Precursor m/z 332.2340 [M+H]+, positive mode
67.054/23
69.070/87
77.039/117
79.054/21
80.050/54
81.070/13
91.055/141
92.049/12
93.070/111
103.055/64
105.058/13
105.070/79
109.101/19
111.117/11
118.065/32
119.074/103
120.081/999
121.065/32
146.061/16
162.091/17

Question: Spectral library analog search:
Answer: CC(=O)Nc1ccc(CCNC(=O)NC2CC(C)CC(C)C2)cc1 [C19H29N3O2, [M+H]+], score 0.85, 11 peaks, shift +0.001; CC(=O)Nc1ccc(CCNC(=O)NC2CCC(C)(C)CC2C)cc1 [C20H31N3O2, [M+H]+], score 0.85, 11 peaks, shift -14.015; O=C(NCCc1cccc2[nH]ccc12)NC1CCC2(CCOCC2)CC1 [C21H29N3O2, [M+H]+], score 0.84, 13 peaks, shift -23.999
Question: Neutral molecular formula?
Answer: C19H29N3O2
Question: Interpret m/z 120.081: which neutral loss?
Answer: C11H20N2O2
Question: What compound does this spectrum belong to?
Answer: N-({3-[({[(4-methylcyclohexyl)methyl]carbamoyl}amino)methyl]phenyl}methyl)acetamide
Question: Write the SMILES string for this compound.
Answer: CC(=O)NCc1cccc(CNC(=O)NCC2CCC(C)CC2)c1
Question: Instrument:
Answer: Bruker timsTOF Pro 2
Question: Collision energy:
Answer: 60 eV
Question: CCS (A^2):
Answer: 181.4
